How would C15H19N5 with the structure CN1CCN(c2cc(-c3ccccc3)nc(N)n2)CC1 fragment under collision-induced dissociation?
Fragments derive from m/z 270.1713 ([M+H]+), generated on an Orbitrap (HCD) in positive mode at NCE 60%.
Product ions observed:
• 58.065(12) C3H8N+
• 84.080(4) C5H10N+
• 128.050(3)
• 135.066(33) C6H7N4+
• 145.076(6)
• 170.071(4) C10H8N3+
• 171.091(4)
• 172.087(8) C10H10N3+
• 186.103(5)
• 199.099(3) C11H11N4+
• 213.114(100) C12H13N4+
• 239.130(10) C14H15N4+
• 270.172(21) C15H20N5+
